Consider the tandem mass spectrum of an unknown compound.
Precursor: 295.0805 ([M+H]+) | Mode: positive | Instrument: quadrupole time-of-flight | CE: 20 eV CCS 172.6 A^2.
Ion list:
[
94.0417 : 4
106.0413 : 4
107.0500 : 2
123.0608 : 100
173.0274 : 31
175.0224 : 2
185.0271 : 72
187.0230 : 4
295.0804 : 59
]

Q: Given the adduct [M+H]+, what is the neutral mass? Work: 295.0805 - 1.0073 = 294.0732 Da.
formula_candidates=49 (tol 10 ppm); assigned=C15H15FO3S; error=+2.1 ppm; rdbe=8
Candidate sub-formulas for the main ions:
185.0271 C8H9O3S+, loss of C7H7F
173.0274 C7H9O3S+, loss of C8H7F
123.0608 C8H8F+, loss of C7H8O3S
106.0413 C7H6O+, loss of C8H10FO2S
94.0417 C6H6O+, loss of C9H10FO2S
Substructure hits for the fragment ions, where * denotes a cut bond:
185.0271 *COc1ccc(S(C)(=O)=O)cc1
173.0274 *Oc1ccc(S(C)(=O)=O)cc1
123.0608 *Cc1cc(F)ccc1C
106.0413 *COc1ccc(*)cc1
Assigned: 4-fluoro-2-[(4-methanesulfonylphenoxy)methyl]-1-methylbenzene / C15H15FO3S / Cc1ccc(F)cc1COc1ccc(S(C)(=O)=O)cc1
